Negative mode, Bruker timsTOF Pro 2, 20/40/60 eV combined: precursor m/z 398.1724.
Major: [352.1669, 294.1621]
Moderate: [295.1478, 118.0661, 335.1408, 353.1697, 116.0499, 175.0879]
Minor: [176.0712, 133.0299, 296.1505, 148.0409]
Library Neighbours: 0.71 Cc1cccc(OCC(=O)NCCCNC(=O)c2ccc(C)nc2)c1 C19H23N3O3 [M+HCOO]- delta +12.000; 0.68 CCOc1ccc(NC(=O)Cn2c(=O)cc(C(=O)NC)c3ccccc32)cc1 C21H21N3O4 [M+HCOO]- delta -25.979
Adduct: [M+HCOO]-
Formula: C20H23N3O3
Smiles: CC(CNC(=O)c1cccc(OCC(N)=O)c1)N1CCc2ccccc21
